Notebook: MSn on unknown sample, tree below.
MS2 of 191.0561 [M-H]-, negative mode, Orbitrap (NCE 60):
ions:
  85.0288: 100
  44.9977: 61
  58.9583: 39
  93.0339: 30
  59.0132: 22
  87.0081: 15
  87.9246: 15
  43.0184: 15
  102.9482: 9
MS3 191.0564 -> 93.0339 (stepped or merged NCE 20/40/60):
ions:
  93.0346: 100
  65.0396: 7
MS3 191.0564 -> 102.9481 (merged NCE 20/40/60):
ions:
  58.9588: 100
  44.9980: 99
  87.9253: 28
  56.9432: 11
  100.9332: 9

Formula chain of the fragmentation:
C7H11O6- -(CH6O5)-> C6H5O-
Which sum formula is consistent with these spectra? C7H12O6. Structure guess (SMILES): O=C(O)C1(O)CC(O)C(O)C(O)C1. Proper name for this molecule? quinic acid.
